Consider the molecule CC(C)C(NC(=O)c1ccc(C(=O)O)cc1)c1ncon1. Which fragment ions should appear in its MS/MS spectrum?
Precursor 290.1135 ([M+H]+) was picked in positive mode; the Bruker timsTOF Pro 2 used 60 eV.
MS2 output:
121.0290:100 65.0392:62 149.0235:35 93.0338:32 75.0230:19 103.0189:14 149.0354:9
Ion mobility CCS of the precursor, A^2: 166.0
